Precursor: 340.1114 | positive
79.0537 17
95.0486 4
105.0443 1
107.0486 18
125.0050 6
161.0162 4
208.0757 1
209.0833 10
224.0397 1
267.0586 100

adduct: [M+H]+
candidate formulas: C18H17N3O2S (-0.1 ppm), C12H22ClF4NOS (-1.6 ppm), C13H20F3N3S2 (-2.8 ppm), C15H18FN3O3S (-3.4 ppm); 39 CHNOPSFCl formulas within 5 ppm
formula: C18H17N3O2S
smiles: CCC(=O)NC(=S)Nc1ccc(-c2nc3cc(C)ccc3o2)cc1
instrument: Orbitrap ID-X
collision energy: NCE 60%
